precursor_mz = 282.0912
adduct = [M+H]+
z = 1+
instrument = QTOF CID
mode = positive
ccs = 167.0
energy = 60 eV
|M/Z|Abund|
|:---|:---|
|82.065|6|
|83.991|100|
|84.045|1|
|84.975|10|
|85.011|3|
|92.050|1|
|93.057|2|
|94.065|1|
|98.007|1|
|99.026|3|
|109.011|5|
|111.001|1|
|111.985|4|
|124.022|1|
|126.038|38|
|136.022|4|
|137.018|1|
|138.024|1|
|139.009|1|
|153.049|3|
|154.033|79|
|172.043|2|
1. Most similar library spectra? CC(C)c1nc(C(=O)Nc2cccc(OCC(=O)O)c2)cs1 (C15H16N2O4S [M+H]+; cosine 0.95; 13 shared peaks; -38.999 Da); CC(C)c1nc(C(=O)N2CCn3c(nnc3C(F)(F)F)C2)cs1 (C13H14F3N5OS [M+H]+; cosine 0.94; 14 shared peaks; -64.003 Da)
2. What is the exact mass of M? 281.0834
3. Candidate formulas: C12H15N3O3S (+1.8 ppm), C9H16FN3O4S (-2.2 ppm), C7H10F3N7O2 (-3.1 ppm), C6H15ClF3N5O2 (-9.7 ppm); 32 CHNOPSFCl formulas within 10 ppm
4. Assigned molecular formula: C12H15N3O3S
5. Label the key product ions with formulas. 154.033 C7H8NOS+; 126.038 C6H8NS+; 83.991 C3H2NS+
6. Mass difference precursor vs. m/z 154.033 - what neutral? C5H8N2O2
7. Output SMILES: CC(C)c1nc(C(=O)NC2CCC(=O)NC2=O)cs1
8. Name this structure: N-(2,6-dioxopiperidin-3-yl)-2-(propan-2-yl)-1,3-thiazole-4-carboxamide
